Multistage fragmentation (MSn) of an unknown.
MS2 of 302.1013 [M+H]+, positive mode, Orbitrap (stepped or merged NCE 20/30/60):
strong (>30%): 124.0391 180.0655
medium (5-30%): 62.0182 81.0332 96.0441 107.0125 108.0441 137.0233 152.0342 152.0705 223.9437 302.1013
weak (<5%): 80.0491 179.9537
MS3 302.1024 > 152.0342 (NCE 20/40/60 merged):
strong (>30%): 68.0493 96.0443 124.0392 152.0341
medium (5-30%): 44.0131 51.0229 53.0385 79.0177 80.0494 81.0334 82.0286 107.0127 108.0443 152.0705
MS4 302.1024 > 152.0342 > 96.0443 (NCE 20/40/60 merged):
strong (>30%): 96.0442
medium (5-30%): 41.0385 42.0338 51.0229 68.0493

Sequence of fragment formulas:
C16H16NO5+ -(C9H10O2)-> C7H6NO3+ -(C2O2)-> C5H6NO+
Question: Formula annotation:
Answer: C16H15NO5
Question: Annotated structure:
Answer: CCOC(=O)c1ccc(Oc2ccc3c(c2)OCO3)c(N)c1
